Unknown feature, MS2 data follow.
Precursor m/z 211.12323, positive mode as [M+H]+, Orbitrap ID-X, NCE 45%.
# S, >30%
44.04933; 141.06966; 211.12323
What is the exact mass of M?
210.1157
Identify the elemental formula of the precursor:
C14H15N2+
Peak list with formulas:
141.06966 C11H9+, 44.04933 C2H6N+
Formula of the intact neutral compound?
C14H14N2
What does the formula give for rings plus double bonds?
9
Chemical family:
Benzenoids / Naphthalenes
Structural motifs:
benzene ring
What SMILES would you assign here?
c1ccc2c(CC3=NCCN3)cccc2c1
What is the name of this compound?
naphazoline
